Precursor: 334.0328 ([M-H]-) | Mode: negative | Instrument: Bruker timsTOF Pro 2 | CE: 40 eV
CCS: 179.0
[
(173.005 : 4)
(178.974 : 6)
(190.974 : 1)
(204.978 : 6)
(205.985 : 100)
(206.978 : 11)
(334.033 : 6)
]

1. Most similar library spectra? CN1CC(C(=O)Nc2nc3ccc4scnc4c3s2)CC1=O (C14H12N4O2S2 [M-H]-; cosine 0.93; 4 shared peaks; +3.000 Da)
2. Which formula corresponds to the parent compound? C14H13N3O3S2
3. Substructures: amide; benzene ring; thiazole
4. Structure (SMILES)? O=C(COC1CCOC1)Nc1nc2ccc3scnc3c2s1
